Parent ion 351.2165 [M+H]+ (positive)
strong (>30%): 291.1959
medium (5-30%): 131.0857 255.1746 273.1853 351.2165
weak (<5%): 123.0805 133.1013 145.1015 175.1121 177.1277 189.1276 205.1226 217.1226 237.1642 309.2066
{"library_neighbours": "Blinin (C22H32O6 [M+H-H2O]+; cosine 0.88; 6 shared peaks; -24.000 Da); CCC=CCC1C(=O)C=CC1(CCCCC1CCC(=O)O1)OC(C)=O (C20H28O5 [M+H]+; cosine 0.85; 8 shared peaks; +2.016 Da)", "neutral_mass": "350.2093", "formula": "C20H30O5", "smiles": "CCC=CCC1=C(CCCCC(CCC(=O)O)OC(C)=O)CCC1=O", "name": "4-acetyloxy-8-(3-oxo-2-pent-2-enylcyclopenten-1-yl)octanoic acid", "instrument": "Orbitrap ID-X", "collision_energy": "NCE 20%"}
